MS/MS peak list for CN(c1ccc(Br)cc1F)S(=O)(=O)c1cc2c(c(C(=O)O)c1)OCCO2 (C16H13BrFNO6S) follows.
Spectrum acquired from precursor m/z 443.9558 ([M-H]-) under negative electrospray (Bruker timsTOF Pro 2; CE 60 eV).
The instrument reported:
strong (>30%): 78.9196 201.9672
weak (<5%): 150.0313 134.0394 134.0351
